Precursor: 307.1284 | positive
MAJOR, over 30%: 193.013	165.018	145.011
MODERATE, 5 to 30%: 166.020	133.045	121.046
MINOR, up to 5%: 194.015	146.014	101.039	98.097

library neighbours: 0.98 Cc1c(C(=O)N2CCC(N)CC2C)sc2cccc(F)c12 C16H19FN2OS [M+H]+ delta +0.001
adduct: [M+H]+
formula: C16H19FN2OS
fragments: 193.013 C10H6FOS+; 165.018 C9H6FS+
smiles: Cc1c(C(=O)NC2CCNCC2C)sc2cccc(F)c12
instrument: Bruker timsTOF Pro 2
collision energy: 60 eV
ccs: 174.4
